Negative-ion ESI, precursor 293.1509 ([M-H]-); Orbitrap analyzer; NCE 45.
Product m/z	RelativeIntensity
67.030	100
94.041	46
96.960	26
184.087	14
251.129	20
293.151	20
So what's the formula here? C16H18N6. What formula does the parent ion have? C16H17N6-. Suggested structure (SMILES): CC(C)c1ccc2ncnc(NCc3nccc(N)n3)c2c1.
